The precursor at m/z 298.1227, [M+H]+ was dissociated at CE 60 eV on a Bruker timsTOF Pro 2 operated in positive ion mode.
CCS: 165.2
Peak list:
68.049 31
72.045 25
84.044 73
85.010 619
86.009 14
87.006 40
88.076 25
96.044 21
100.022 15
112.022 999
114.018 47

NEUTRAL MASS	297.1147
FRAGMENTS	112.022 C5H6NS+; 84.044 C4H6NO+; 68.049 C4H6N+
FORMULA	C13H19N3O3S
RDBE	6
SMILES	COCCN(Cc1scnc1C)C(=O)C1CCC(=O)N1
